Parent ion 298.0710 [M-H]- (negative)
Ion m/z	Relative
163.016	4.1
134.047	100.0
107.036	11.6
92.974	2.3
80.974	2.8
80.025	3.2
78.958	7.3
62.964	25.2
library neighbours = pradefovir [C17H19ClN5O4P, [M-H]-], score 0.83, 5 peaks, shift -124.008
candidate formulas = C10H14N5O4P (-0.2 ppm), C11H22ClNO2S2 (+0.8 ppm), C9H15F6NOS (+1.4 ppm), C14H15F2NO2S (-2.9 ppm), C14H12F3NO3 (+4.5 ppm); 21 CHNOPSFCl formulas within 5 ppm
formula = C10H14N5O4P
fragments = 163.016 C5H8O4P-, 134.047 C5H4N5-, 78.958 O3P-, 62.964 O2P-
class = Imidazopyrimidines / Purines and purine derivatives
name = Besifovir
smiles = P(=O)(O)(O)COC1(Cn2cnc3cnc(N)nc32)CC1
instrument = Orbitrap ID-X
collision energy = 60% (normalized)
